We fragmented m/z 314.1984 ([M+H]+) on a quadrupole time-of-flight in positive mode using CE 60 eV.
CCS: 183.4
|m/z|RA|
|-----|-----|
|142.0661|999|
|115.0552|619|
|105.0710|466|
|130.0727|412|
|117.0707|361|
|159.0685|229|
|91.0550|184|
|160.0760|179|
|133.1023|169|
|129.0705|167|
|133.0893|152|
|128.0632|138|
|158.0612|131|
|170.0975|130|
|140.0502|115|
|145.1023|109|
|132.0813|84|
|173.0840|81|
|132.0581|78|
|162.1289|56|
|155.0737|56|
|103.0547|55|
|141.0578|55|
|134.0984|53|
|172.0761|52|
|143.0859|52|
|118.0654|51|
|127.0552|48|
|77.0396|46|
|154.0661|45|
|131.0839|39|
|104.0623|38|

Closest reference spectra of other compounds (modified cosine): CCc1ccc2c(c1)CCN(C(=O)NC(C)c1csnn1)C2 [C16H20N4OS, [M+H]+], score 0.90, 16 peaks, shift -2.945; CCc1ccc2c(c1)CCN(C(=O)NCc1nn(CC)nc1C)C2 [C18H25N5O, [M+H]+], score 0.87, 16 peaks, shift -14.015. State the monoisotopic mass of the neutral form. 313.1903. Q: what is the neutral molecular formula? C17H23N5O. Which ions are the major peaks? 142.0661 C10H8N+; 117.0707 C9H9+; 115.0552 C9H7+; 105.0710 C8H9+; 91.0550 C7H7+. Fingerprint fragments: 91.0550 = benzyl/tropylium. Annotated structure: CCc1ccc2c(c1)CCN(C(=O)NCc1cn(CC)nn1)C2.
